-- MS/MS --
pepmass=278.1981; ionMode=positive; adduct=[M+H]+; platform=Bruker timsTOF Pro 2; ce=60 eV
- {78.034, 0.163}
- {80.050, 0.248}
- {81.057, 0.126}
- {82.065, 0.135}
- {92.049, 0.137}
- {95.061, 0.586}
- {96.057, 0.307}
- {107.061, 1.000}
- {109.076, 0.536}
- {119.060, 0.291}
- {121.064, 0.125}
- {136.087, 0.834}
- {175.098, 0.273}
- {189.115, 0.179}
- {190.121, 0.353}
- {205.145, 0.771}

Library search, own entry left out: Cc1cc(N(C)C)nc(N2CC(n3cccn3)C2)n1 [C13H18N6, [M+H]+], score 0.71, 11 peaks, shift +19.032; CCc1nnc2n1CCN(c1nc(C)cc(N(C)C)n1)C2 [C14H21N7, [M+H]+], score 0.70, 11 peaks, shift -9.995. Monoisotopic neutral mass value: 277.1903. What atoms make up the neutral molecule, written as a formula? C14H23N5O. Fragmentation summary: 205.145 C11H17N4+, 175.098 C9H11N4+, 136.087 C7H10N3+, 119.060 C7H7N2+, 109.076 C6H9N2+, 107.061 C6H7N2+, 95.061 C5H7N2+, 80.050 C5H6N+. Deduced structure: Cc1cc(N(C)C)nc(N2CCCC2C(=O)N(C)C)n1.
